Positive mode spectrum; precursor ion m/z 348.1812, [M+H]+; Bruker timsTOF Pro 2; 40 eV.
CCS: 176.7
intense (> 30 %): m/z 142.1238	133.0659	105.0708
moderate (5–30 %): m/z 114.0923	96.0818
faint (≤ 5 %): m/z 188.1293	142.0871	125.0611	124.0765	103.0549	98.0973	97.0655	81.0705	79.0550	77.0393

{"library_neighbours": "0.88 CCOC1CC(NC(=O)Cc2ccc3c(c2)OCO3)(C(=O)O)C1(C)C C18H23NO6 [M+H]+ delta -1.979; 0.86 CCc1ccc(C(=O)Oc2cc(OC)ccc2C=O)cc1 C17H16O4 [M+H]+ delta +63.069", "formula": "C19H25NO5", "diagnostic_ions": "77.0393 = phenyl", "groups": "carboxylic acid, amide, benzene ring", "smiles": "CCOC1CC(NC(=O)C2CCOc3ccccc32)(C(=O)O)C1(C)C"}
